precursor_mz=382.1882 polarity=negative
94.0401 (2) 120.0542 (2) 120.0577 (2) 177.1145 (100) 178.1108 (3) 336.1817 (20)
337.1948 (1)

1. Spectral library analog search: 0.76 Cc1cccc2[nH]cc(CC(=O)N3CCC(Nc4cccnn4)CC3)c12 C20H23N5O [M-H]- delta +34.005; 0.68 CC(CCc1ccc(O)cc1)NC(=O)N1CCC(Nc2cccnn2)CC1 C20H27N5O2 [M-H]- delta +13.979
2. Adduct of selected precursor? [M+HCOO]-
3. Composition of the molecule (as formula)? C19H23N5O
4. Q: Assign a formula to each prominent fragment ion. 336.1817 C19H22N5O-; 177.1145 C9H13N4-
5. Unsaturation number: 11
6. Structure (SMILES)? O=C(NC1Cc2ccccc2C1)N1CCC(Nc2cccnn2)CC1
7. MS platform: Bruker timsTOF Pro 2
8. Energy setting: 20/40/60 eV combined
9. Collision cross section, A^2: 197.3
